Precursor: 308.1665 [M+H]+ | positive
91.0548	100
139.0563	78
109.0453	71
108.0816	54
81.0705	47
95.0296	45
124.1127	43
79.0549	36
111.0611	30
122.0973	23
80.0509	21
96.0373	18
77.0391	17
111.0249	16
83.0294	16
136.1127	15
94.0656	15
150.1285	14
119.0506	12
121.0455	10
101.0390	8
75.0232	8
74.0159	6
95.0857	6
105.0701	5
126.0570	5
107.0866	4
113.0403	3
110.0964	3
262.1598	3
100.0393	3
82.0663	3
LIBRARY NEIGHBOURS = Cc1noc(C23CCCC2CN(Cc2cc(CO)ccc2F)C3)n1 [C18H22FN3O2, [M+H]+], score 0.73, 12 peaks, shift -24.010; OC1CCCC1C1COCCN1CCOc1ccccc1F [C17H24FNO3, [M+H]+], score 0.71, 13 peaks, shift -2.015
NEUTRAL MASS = 307.1584
CANDIDATE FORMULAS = C17H22FNO3 (+2.8 ppm), C14H27Cl2N3 (+3.3 ppm), C15H22ClN5 (+9.3 ppm); 21 CHNOPSFCl formulas within 10 ppm
FORMULA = C17H22FNO3
FRAGMENTS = 139.0563 C8H8FO+; 124.1127 C8H14N+; 109.0453 C7H6F+; 95.0296 C6H4F+; 81.0705 C6H9+
DIAGNOSTIC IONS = 109.0453 = fluorobenzyl, 77.0391 = phenyl
SMILES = O=C(O)C1CC2CCCCC2N1CCOc1ccccc1F
NAME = 1-[2-(2-fluorophenoxy)ethyl]-octahydro-1H-indole-2-carboxylic acid
INSTRUMENT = Bruker timsTOF Pro 2
COLLISION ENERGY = 60 eV
CCS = 169.2
